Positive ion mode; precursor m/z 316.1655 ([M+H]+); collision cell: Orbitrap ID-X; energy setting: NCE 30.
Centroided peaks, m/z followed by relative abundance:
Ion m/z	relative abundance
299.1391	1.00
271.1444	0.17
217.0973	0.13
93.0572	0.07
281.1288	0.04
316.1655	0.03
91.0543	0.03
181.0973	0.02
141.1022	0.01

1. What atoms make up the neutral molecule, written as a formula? C17H21N3O3
2. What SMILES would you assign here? NC(=O)C1CCN(C2CC(=O)N(Cc3ccccc3)C2=O)CC1
3. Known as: 1-(1-benzyl-2,5-dioxopyrrolidin-3-yl)piperidine-4-carboxamide
